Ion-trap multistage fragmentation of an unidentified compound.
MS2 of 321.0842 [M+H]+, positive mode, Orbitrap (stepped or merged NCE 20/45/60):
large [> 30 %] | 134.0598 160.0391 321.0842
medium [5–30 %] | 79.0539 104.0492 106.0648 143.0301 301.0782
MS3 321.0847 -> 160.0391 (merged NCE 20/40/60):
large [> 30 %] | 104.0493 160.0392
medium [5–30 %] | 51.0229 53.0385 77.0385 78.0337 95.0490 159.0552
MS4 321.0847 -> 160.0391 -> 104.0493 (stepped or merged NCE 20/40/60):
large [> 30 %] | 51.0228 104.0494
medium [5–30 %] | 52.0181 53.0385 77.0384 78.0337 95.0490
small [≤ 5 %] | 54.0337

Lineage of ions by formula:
C16H12F3N2O2+ -(C7H6F3N)-> C9H6NO2+ -(C2O2)-> C7H6N+
Formula	C16H11F3N2O2
Smiles	Cc1ccc2oc(C(=O)Nc3ccc(C(F)(F)F)cc3)cc2n1
